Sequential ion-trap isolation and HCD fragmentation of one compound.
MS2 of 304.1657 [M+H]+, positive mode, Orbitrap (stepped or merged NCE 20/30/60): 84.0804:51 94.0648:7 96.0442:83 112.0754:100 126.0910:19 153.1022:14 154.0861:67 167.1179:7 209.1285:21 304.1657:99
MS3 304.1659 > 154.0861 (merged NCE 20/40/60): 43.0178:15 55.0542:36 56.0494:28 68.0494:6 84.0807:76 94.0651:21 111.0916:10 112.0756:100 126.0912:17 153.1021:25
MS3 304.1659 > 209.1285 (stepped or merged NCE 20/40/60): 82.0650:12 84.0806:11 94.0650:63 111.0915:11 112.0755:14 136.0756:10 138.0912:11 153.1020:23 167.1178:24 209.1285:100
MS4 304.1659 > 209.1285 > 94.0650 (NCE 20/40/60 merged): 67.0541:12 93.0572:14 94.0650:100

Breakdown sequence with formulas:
C16H22N3O3+ -(C8H10N2O)-> C8H12NO2+
C16H22N3O3+ -(C5H5NO)-> C11H17N2O2+ -(C5H9NO2)-> C6H8N+
formula	C16H21N3O3
smiles	CC(=O)N1CCC(C(=O)N2CC(Oc3ccncc3)C2)CC1
